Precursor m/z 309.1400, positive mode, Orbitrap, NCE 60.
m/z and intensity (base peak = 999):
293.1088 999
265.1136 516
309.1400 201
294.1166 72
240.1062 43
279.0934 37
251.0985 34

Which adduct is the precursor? [M+H]+
Top-ranked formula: C19H17FN2O
Best-matching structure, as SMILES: COc1cccc(N2CCc3c(C)nc4c(F)cccc4c32)c1
